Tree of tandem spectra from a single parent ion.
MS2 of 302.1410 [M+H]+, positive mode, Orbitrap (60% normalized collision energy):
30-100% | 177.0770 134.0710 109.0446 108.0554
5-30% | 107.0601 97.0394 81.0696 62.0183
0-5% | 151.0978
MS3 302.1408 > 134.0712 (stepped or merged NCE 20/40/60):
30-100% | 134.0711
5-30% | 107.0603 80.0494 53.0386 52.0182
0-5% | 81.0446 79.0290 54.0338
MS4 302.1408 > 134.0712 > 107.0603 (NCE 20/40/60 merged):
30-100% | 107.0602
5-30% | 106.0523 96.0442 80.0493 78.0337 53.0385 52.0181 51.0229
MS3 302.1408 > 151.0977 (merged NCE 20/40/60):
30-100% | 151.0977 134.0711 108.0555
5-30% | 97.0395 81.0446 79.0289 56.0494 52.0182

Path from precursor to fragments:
C15H17FN5O+ -(C8H9FN2O)-> C7H8N3+ -(CHN)-> C6H7N2+
C15H17FN5O+ -(C8H6FNO)-> C7H11N4+
{"formula": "C15H16FN5O", "smiles": "O=C(NCc1ccc(F)cc1)NC1CN(c2cnccn2)C1"}
